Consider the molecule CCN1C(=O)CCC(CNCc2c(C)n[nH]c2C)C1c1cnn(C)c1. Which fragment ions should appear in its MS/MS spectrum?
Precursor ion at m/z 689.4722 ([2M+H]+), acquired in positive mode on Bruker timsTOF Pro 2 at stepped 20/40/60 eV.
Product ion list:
• 109.077, 79 (C6H9N2+)
• 138.103, 7 (C7H12N3+)
• 208.146, 64 (C11H18N3O+)
• 220.146, 12 (C12H18N3O+)
• 237.172, 22 (C12H21N4O+)
• 345.240, 100 (C18H29N6O+)
• 689.474, 7
